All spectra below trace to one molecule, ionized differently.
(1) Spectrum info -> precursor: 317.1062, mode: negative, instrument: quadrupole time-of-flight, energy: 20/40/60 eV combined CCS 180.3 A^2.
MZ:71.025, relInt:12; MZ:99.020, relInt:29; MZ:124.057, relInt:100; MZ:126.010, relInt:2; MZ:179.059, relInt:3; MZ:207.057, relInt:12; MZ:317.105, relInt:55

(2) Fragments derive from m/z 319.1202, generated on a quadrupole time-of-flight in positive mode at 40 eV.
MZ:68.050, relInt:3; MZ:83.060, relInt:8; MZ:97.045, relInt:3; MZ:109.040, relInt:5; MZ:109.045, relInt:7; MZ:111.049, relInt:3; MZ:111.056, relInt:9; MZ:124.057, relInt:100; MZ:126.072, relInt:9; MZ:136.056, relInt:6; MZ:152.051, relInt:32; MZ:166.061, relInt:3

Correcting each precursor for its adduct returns 318.1135 from 317.1062 as [M-H]-, 318.1129 from 319.1202 as [M+H]+.
Question: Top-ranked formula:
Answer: C15H15FN4O3
Question: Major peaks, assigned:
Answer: from the [M-H]- precursor, 124.057 C7H7FN-, 99.020 C3H3N2O2-, 71.025 C2H3N2O-
Question: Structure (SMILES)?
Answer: Cc1cc(F)ccc1NC(=O)C(=O)NCc1nc(C2CC2)no1
Question: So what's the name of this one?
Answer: N-[(3-cyclopropyl-1,2,4-oxadiazol-5-yl)methyl]-N'-(4-fluoro-2-methylphenyl)ethanediamide
